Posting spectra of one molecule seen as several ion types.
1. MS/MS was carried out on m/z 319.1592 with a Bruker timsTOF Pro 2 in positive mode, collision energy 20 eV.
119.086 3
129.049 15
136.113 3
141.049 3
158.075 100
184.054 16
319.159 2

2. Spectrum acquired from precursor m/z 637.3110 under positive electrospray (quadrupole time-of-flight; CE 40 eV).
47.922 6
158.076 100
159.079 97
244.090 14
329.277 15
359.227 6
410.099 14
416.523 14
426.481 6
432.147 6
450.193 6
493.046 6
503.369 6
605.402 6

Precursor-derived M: 318.1519 from 319.1592 as [M+H]+, 318.1519 from 637.3110 as [2M+H]+.
Q: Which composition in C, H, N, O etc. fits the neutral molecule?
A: C16H22N4OS
Q: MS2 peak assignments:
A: from the [M+H]+ precursor, 184.054 C7H10N3OS+, 158.075 C6H12N3S+, 129.049 C5H9N2S+, 119.086 C9H11+
Q: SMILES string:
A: Cc1ccccc1CCNC(=O)NCc1nnc(C(C)C)s1
